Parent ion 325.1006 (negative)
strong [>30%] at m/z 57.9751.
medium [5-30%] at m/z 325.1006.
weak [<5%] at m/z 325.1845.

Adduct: [M-H]-
Neutral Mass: 326.1089
Candidate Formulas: C16H20FO4P (-1.4 ppm), C11H15FN8OS (+1.6 ppm), C18H18N2O2S (-3.1 ppm); 34 CHNOPSFCl formulas within 5 ppm
Formula: C18H18N2O2S
Fragments: 57.9751 CNS-
Smiles: CCOC(=O)C1=C(C)NC(=S)NC1c1ccc2ccccc2c1
Instrument: Orbitrap ID-X
Collision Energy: NCE 15%
